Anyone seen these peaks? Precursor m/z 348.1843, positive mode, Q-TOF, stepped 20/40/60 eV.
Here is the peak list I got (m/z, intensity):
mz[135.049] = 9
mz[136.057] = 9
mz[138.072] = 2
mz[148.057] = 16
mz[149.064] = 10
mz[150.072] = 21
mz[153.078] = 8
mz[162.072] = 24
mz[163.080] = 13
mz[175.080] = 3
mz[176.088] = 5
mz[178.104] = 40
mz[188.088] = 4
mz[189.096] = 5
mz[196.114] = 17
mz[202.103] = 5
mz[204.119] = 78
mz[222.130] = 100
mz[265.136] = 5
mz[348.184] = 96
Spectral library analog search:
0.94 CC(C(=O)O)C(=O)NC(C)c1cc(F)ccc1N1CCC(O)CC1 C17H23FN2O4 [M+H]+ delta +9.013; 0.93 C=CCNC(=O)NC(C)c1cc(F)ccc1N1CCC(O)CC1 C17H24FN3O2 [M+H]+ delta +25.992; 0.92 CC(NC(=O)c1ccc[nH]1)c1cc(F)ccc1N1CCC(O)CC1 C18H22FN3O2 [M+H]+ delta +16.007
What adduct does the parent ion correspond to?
[M+H]+
What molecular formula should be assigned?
C17H22FN5O2
Major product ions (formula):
222.130 C13H17FNO+; 204.119 C13H15FN+; 178.104 C11H13FN+; 162.072 C10H9FN+; 150.072 C9H9FN+
Assign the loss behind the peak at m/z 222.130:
C4H6N4O
In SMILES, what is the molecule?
C1CC(O)CCN1c1ccc(F)cc1C(C)NC(=O)Nc1cn[nH]c1
Identify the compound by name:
1-{1-[5-fluoro-2-(4-hydroxypiperidin-1-yl)phenyl]ethyl}-3-(1H-pyrazol-4-yl)urea
